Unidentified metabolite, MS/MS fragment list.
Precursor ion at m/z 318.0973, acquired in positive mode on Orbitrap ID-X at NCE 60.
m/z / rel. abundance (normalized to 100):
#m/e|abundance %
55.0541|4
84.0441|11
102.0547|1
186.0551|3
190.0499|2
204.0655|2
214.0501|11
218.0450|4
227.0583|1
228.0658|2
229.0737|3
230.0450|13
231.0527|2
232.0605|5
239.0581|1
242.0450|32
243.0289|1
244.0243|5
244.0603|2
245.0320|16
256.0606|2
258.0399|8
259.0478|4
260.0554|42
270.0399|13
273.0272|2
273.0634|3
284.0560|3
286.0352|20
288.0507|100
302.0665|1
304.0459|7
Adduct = [M+H]+
Neutral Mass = 317.0899
Formula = C16H15NO6
Rdbe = 10
Smiles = Oc1cc(O)c(OC)c2c1c(=O)c1ccc(O)c(OC)c1n2C
Name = buxifoliadine-H
Main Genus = Atalantia
